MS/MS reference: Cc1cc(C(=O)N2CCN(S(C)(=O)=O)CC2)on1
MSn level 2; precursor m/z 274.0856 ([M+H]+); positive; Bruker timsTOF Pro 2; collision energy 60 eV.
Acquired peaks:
68.0491 : 474 <C4H6N+>
70.0651 : 111 <C4H8N+>
82.0288 : 1000 <C4H4NO+>
83.0599 : 58 <C4H7N2+>
84.0441 : 64 <C4H6NO+>
96.0443 : 79 <C5H6NO+>
110.0238 : 401 <C5H4NO2+>
113.0712 : 61 <C5H9N2O+>
Collision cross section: 155.5
